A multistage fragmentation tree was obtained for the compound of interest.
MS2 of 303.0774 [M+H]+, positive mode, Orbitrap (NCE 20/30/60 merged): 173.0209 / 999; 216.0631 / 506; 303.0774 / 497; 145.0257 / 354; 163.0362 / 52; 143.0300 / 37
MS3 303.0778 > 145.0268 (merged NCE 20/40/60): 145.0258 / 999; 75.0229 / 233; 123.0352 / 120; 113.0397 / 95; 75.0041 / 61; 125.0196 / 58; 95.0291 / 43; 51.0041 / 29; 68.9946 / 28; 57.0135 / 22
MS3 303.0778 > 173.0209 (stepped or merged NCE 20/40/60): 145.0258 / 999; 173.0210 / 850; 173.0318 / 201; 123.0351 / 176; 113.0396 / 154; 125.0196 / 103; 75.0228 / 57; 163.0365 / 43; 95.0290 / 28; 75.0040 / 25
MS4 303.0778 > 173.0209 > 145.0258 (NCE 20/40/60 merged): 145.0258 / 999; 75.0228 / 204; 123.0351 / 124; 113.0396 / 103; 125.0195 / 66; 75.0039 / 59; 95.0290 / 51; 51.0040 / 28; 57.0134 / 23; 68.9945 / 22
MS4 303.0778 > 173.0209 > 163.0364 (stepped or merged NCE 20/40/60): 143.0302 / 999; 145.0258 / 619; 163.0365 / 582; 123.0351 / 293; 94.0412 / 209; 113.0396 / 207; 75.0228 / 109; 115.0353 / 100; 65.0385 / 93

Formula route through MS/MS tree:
C13H14F3N2OS+ -(C6H10N2OS)-> C7H4F3+
C13H14F3N2OS+ -(C5H10N2S)-> C8H4F3O+ -(CO)-> C7H4F3+
Question: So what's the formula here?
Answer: C13H13F3N2OS
Question: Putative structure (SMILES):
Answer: C1CN(C(=O)c2ccc(C(F)(F)F)cc2)C(SCC)=N1
